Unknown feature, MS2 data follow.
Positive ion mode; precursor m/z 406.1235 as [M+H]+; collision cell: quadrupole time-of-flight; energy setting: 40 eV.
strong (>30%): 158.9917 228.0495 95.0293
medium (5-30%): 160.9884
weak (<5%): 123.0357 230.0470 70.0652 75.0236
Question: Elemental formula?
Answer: C19H20FN3O4S
Question: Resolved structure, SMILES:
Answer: CC(=O)Nc1ccc(NC(=O)C2CCCN2S(=O)(=O)c2ccc(F)cc2)cc1
